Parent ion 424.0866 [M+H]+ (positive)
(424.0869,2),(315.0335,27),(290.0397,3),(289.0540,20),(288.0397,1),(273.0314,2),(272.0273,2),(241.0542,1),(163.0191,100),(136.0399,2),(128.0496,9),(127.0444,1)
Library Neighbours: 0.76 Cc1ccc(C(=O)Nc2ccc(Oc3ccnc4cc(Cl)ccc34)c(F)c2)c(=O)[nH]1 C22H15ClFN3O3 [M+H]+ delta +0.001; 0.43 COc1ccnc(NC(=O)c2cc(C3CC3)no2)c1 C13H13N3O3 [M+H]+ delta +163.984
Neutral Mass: 423.0786
Formula: C22H15ClFN3O3
Precursor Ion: C22H16ClFN3O3+
Smiles: Cc1cc(=O)[nH]cc1C(=O)Nc1ccc(Oc2ccnc3cc(Cl)ccc23)c(F)c1
Instrument: Bruker timsTOF Pro 2
Collision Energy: 60 eV
Ccs: 209.7
